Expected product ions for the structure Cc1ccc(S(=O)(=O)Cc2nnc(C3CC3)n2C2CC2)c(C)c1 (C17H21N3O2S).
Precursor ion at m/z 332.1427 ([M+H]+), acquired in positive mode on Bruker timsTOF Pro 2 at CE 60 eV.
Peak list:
HIGH (> 30 %): [122.072 [C6H8N3+] 134.072 [C7H8N3+] 148.088 [C8H10N3+] 162.103 [C9H12N3+]]
MID (5–30 %): [80.050 81.045 92.051 93.045 [C5H5N2+] 94.065 97.064 107.060 [C6H7N2+] 108.059 121.077 136.087 [C7H10N3+] 147.080]
